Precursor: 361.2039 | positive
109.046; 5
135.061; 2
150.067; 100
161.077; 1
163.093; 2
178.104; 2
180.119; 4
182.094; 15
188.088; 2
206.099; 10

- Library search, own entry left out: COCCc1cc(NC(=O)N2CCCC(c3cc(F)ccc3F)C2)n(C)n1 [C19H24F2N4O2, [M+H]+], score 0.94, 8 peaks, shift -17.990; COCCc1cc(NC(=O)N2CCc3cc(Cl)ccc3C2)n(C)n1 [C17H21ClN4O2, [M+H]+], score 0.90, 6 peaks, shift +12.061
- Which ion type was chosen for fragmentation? [M+H]+
- Mass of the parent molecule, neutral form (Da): 360.1962
- What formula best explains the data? C19H25FN4O2
- Structure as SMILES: COCCc1cc(NC(=O)N2CCCC2Cc2cccc(F)c2)n(C)n1
- Instrument: Bruker timsTOF Pro 2
- CE: 40 eV
- CCS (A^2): 185.4
